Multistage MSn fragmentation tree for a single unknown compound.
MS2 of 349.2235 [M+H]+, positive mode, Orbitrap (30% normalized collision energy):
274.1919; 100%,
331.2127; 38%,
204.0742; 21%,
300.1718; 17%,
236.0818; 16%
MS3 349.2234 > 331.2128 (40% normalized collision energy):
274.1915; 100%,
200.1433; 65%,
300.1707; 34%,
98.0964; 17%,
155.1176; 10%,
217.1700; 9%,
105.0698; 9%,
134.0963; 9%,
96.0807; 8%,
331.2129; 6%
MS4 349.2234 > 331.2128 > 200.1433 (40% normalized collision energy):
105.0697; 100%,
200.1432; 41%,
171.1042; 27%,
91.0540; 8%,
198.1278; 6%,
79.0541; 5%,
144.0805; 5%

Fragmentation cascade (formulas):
C18H29N4O3+ -(H2O)-> C18H27N4O2+ -(C4H9N3O2)-> C14H18N+
FORMULA	C18H28N4O3
SMILES	CNC(=O)NCC(=O)NCC1CCN(CC(O)c2ccccc2)CC1
